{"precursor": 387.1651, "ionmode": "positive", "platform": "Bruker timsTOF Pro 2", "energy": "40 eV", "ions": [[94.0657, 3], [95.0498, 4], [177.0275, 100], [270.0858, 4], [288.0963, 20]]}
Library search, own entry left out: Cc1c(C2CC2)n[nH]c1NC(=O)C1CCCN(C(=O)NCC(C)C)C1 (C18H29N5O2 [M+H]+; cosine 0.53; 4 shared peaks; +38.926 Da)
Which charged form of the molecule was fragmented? [M+H]+
Suggest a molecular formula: C17H21F3N4O3
Functional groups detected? amide; pyrrolidine; pyrazole; trifluoromethyl
Give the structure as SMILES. Cn1nc(C(F)(F)F)cc1C(=O)N1C(C(=O)N2CCCC2)CC2OCCC21
